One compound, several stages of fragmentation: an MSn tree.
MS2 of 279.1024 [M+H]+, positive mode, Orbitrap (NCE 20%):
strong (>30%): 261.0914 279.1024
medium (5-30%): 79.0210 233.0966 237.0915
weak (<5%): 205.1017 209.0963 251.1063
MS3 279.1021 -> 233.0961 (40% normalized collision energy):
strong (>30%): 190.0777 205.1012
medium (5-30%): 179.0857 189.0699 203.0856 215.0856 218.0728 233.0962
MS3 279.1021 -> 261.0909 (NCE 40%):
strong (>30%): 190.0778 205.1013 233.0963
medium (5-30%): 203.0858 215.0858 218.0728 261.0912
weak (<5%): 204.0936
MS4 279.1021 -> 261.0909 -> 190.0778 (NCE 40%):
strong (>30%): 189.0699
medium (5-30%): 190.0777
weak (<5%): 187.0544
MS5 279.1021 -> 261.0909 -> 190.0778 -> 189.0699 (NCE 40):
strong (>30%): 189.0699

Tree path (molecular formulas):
C18H15O3+ -(CH2O2)-> C17H13O+
C18H15O3+ -(H2O)-> C18H13O2+ -(C3H3O2)-> C15H10+ -(H)-> C15H9+
Which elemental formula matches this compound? C18H14O3. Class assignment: Lipids and lipid-like molecules > Prenol lipids > Diterpenoids. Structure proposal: Cc1cccc2c3c(ccc12)C1=C(C(=O)C3=O)C(C)CO1. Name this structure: Dihydrotanshinone I.
